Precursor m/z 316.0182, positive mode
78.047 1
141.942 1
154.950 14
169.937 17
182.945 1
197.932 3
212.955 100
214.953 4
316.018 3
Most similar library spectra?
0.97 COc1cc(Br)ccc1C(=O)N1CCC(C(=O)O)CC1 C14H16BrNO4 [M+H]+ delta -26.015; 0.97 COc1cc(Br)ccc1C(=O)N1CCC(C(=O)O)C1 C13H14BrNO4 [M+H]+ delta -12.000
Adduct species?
[M+H]+
What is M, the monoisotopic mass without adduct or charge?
315.0106
Formula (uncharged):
C12H14BrNO4
What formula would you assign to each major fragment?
212.955 C8H6BrO2+, 169.937 C6H3BrO+, 154.950 C6H4Br+
Identify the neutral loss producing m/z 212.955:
C4H9NO2
Rings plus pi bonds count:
6
Proposed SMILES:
COc1cc(Br)ccc1C(=O)NCCCC(=O)O
Which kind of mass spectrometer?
Bruker timsTOF Pro 2
Which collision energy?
stepped 20/40/60 eV
CCS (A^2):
160.4
